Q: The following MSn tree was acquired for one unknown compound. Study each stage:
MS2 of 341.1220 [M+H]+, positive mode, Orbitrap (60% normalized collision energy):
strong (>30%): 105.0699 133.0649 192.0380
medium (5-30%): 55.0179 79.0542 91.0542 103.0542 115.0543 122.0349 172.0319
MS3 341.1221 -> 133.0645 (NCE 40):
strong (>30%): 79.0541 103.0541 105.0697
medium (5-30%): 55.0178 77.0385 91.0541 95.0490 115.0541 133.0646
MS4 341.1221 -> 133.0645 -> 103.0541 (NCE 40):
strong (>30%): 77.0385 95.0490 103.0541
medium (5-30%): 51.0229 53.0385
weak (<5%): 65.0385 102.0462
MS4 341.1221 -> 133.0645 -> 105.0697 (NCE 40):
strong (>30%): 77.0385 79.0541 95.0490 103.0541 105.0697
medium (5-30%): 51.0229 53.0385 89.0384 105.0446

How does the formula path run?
C15H16F3N4O2+ -(C6H7F3N4O)-> C9H9O+ -(CH2O)-> C8H7+
C15H16F3N4O2+ -(C6H7F3N4O)-> C9H9O+ -(CO)-> C8H9+
Q: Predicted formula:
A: C15H15F3N4O2
Q: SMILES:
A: O=C(Nc1cnn(CC(F)(F)F)c1)NC1c2ccccc2CC1O
